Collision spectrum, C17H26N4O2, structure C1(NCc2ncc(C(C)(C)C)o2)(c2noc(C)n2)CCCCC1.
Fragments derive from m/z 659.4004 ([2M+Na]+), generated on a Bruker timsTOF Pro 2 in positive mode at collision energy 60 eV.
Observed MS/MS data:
139.096 <17%>  234.122 <7%>  235.170 <13%>  235.181 <55%>  257.164 <100%>
Collision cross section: 261.3
